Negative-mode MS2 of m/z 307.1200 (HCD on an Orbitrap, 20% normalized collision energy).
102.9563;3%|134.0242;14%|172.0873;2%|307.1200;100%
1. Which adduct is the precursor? [M-H]-
2. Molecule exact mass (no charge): 308.1273
3. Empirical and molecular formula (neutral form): C17H16N4O2
4. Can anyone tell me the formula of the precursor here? C17H15N4O2-
5. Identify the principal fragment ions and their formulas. 134.0242 C7H4NO2-
6. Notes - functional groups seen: amide, phenol, benzene ring, pyridine, pyrazole
7. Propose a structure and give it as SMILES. Cc1cc(C)n(-c2ccc(C(=O)Nc3ccc(O)cc3)cn2)n1
8. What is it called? 6-(3,5-DIMETHYL-1H-PYRAZOL-1-YL)-N-(4-HYDROXYPHENYL)PYRIDINE-3-CARBOXAMIDE
